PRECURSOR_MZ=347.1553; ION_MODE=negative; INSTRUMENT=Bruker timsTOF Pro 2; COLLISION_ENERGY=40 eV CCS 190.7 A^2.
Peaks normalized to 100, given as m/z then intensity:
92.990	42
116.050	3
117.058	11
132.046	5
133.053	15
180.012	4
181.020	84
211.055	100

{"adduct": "[M-H]-", "neutral_mass": "348.1620", "precursor_ion": "C17H23N4O2S-", "fragments": "180.012 C8H6NO2S-, 117.058 C8H7N-, 116.050 C8H6N-, 92.990 CH3NO2S-", "formula": "C17H24N4O2S", "rdbe": "8", "groups": "aniline nitrogen; sulfonamide; benzene ring; pyrazole", "smiles": "CNS(=O)(=O)c1ccc2c(c1)CCN2Cc1c[nH]nc1C(C)(C)C", "name": "1-[(3-tert-butyl-1H-pyrazol-4-yl)methyl]-N-methyl-2,3-dihydro-1H-indole-5-sulfonamide"}
